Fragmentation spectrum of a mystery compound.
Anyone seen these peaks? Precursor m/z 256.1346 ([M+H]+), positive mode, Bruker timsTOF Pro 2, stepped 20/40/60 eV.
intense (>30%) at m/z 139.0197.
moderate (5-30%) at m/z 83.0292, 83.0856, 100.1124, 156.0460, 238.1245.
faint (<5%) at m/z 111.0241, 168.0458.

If [M+H]+ is correct, the neutral compound is 256.1346 - 1.0073 = 255.1273 Da.
Formula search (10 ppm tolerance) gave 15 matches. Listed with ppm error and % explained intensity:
C13H18FNO3 +1.0 ppm, 100%
C16H17NO2 +5.5 ppm, 94%
C6H15F2N7O2 +7.0 ppm, 92%
Note: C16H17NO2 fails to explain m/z 83.0292, but C13H18FNO3 accounts for it as C5H4F+.
Chosen: C13H18FNO3. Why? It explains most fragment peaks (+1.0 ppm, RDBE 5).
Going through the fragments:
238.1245 C13H17FNO2+, loss of water (H2O)
168.0458 C8H7FNO2+, loss of C5H12O
156.0460 C7H7FNO2+, loss of C6H12O
139.0197 C7H4FO2+, loss of C6H15NO
100.1124 C6H14N+, loss of C7H5FO3
83.0856 C6H11+, loss of C7H8FNO3
83.0292 C5H4F+, loss of C8H15NO3
The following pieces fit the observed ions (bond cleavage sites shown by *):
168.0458 *CNC(=O)c1c(O)cccc1F
156.0460 *NC(=O)c1c(O)cccc1F
139.0197 *C(=O)c1c(O)cccc1F
100.1124 *NCCC(*)C(C)C
Everything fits 2-fluoro-6-hydroxy-N-(3-hydroxy-4-methylpentyl)benzamide, C13H18FNO3, SMILES c1ccc(O)c(C(=O)NCCC(O)C(C)C)c1F.
